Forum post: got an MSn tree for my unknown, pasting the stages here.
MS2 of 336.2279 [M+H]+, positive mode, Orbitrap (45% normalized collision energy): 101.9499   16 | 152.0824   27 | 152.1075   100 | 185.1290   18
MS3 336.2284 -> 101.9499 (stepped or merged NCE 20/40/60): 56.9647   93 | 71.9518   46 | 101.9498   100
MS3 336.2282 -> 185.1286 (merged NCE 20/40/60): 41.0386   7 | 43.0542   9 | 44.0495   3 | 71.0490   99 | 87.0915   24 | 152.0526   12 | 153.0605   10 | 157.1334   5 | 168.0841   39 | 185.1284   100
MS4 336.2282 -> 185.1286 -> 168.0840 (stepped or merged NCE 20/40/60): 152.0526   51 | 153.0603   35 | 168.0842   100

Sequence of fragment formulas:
C18H30N3O3+ -(C9H13NO)-> C9H17N2O2+
1. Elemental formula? C18H29N3O3
2. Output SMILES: N1C2CCC1CC(CC(=O)N1CCN(C(=O)C3CCCO3)CC1)C2
